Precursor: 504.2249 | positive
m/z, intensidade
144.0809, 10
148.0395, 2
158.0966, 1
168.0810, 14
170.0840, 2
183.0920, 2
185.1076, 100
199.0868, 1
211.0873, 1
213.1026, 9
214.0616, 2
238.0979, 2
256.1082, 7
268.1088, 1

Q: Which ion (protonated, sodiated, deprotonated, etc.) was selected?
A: [M+H]+
Q: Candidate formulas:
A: C27H29N5O5 (+1.5 ppm), C18H39FN5O4PS2 (+2.2 ppm), C16H37N7O7S2 (-3.9 ppm), C21H40Cl2FN3O3S (+4.9 ppm); 125 CHNOPSFCl formulas within 5 ppm
Q: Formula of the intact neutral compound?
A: C27H29N5O5
Q: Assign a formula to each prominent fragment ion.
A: 256.1082 C14H14N3O2+, 213.1026 C13H13N2O+, 185.1076 C12H13N2+, 168.0810 C12H10N+, 144.0809 C10H10N+
Q: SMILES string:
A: CC(C)C1(O)NC(=O)C(CC2(O)c3ccccc3N3C(=O)C(C)(C)NC32)n2c1nc1ccccc1c2=O
Q: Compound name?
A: Scequinadoline I
Q: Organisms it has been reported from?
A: Pseudallescheria boydii
Q: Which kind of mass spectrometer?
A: Orbitrap ID-X
Q: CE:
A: NCE 60
